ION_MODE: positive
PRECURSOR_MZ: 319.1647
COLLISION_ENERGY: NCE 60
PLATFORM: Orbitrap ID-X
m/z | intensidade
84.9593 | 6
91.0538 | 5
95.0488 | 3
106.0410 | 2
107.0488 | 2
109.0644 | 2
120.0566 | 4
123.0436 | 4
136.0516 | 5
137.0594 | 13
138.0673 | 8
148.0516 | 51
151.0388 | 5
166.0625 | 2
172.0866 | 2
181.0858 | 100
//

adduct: [M+H]+
candidate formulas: C13H26F3O3P (+0.8 ppm), C17H22N2O4 (-1.7 ppm), C8H21F3N8S (+3.9 ppm); 18 CHNOPSFCl formulas within 5 ppm
formula: C17H22N2O4
fragments: 181.0858 C10H13O3+, 151.0388 C8H7O3+, 148.0516 C9H8O2+, 138.0673 C8H10O2+, 137.0594 C8H9O2+, 136.0516 C8H8O2+, 120.0566 C8H8O+, 91.0538 C7H7+
smiles: COc1cc(CNCCOc2ccccn2)cc(OC)c1OC
